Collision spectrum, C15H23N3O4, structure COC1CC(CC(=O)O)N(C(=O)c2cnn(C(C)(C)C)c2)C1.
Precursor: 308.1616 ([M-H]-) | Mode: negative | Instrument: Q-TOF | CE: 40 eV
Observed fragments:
123.092 999 C7H11N2-
232.146 473 C13H18N3O-
67.030 166 C3H3N2-
176.082 124 C9H10N3O-
107.062 102 C6H7N2-
82.066 50 C5H8N-
205.135 48 C12H17N2O-
174.067 45 C9H8N3O-
190.098 27 C10H12N3O-
108.045 21 C6H6NO-
120.019 21 C5H2N3O-
Ion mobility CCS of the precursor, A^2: 178.1
